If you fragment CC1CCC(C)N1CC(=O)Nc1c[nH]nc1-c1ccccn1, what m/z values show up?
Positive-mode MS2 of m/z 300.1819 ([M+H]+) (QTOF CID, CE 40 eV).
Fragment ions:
>30%: [112.113]
5-30%: [83.086; 140.108; 161.083]
<5%: [201.078]
